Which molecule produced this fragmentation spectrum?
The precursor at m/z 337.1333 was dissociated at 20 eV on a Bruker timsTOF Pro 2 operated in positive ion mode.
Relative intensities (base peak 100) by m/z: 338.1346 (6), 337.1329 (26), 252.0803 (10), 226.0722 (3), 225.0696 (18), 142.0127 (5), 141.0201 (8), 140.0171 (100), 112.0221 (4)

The [M+H]+ assignment implies a neutral mass of 337.1333 - 1.0073 = 336.1260 Da.
10 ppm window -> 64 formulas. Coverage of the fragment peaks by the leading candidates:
C13H14F2N8O +0.5 ppm, 93%
C15H20N4O3S +1.2 ppm, 96%
C13H22FN2O5P +2.9 ppm, 96%
C13H25N2O4PS -3.7 ppm, 94%
Tied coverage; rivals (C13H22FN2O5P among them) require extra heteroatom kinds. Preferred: C15H20N4O3S, +1.2 ppm, RDBE 8.
MS2 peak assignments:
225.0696 C10H13N2O2S+, loss of C5H8N2O
140.0171 C6H6NOS+, loss of C9H15N3O2
112.0221 C5H6NS+, loss of C10H15N3O3
Annotation: CCc1ncc(C(=O)N2CCOCC2c2nnc(C(C)C)o2)s1, C15H20N4O3S
